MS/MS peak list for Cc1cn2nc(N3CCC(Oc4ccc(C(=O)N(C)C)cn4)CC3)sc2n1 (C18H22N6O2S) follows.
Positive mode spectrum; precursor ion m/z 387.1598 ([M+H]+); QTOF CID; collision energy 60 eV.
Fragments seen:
167.039 100
113.017 76
86.006 70
109.076 12
221.087 7
124.039 6
71.991 5
134.072 4
92.050 4
111.002 4
98.006 3
180.058 3
CCS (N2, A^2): 182.8
